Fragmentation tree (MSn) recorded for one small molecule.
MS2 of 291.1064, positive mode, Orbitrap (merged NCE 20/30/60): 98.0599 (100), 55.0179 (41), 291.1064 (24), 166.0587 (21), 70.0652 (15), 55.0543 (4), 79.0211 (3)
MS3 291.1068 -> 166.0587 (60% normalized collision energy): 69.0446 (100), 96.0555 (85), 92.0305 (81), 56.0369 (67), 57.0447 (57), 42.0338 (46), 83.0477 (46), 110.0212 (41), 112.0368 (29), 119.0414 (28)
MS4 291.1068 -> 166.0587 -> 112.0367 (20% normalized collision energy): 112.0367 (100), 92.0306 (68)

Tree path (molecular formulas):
C11H14F3N4O2+ -(C6H7NO2)-> C5H7F3N3+ -(C2H2N2)-> C3H5F3N+
Adduct	[M+H]+
Formula	C11H13F3N4O2
Smiles	O=C1CCCC(C(=O)Nc2cnn(CC(F)(F)F)c2)N1
